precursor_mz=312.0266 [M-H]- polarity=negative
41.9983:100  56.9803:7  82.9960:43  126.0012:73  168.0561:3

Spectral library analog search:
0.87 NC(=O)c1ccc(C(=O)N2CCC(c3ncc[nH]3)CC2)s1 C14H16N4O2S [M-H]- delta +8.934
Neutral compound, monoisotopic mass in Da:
313.0344
Give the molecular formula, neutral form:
C15H11N3OS2
What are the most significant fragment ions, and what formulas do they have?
126.0012 C5H4NOS-, 82.9960 C4H3S-, 41.9983 CNO-
Are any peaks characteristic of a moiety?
41.9983 = cyanate
Compound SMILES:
O=C(NC(=S)Nc1cccc2ncccc12)c1cccs1
Instrument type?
Orbitrap ID-X, MSn scans merged into one pseudo-MS2
Collision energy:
merged NCE 15/20/40/60
